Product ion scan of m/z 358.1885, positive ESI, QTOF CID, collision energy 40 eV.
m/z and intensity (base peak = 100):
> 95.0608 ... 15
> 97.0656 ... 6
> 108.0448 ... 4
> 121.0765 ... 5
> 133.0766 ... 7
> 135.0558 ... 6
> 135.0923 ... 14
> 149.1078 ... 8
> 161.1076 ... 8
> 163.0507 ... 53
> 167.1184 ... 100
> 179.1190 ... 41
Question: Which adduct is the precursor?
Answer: [M+H]+
Question: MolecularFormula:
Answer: C18H23N5O3
Question: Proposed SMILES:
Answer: CNC(=O)c1ccc(C(=O)NCC2CCCOC2c2ccnn2C)cn1
